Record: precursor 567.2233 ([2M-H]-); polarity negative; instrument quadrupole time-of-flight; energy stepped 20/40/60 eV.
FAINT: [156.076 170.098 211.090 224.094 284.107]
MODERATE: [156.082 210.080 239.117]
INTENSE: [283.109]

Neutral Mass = 284.1161
Formula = C16H16N2O3
Smiles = c12cc(C)ccc1cc(C(=O)NC1(C(=O)O)CC1)c(C)n2
